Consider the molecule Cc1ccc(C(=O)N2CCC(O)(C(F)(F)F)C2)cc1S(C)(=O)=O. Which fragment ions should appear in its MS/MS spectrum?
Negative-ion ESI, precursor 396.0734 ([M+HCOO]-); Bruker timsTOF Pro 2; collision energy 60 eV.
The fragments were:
63.962 29 O2S-
78.985 100 CH3O2S-
82.029 36 C4H4NO-
106.043 29
110.024 19 C5H4NO2-
129.060 11
145.053 18 C9H7NO-
145.060 7
154.009 37
161.047 11
169.033 72 C8H9O2S-
172.040 6
189.057 7
193.034 11
200.072 16
206.035 7
208.007 10 C9H6NO3S-
209.014 15
230.028 10 C12H8NO2S-
262.050 7
Collision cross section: 180.2
